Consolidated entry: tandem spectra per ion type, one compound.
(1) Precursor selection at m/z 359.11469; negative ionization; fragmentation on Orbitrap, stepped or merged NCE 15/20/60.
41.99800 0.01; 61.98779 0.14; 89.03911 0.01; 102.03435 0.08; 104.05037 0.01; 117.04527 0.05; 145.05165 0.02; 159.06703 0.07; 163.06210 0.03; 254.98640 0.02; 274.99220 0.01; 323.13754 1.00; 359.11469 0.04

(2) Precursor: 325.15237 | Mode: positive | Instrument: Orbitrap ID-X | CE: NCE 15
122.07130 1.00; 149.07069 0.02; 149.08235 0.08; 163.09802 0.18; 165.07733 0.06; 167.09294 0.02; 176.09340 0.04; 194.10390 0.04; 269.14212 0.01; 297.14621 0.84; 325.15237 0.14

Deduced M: 324.1453 from 359.11469 as [M+Cl]-; 324.1451 from 325.15237 as [M+H]+.
Best-fit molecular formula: C15H16N8O
Fragment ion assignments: from the [M+H]+ precursor, 176.09340 C8H10N5+, 165.07733 C7H9N4O+, 163.09802 C8H11N4+, 149.08235 C7H9N4+, 122.07130 C6H8N3+
Which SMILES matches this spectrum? O=C(Cn1nnc(-c2ccccc2)n1)NC1CCc2ncnn2C1
Compound: 2-(5-phenyl-2H-1,2,3,4-tetrazol-2-yl)-N-{5H,6H,7H,8H-[1,2,4]triazolo[1,5-a]pyridin-6-yl}acetamide
